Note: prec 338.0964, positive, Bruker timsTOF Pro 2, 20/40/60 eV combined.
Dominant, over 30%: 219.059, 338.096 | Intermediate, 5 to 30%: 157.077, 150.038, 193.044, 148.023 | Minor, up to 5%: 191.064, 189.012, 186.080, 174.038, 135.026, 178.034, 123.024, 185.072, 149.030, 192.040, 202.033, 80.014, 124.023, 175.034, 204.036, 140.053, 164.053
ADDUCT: [M+H]+
NEUTRAL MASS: 337.0885
FORMULA: C18H15N3O2S
FRAGMENTS: 219.059 C11H11N2OS+, 193.044 C9H9N2OS+, 191.064 C10H11N2S+, 189.012 C9H5N2OS+, 186.080 C11H10N2O+, 185.072 C11H9N2O+
RDBE: 13
NAME: 4-{2-[3-(5-methylthiophen-2-yl)-6-oxo-1,6-dihydropyridazin-1-yl]ethoxy}benzonitrile
SMILES: Cc1ccc(-c2ccc(=O)n(CCOc3ccc(C#N)cc3)n2)s1
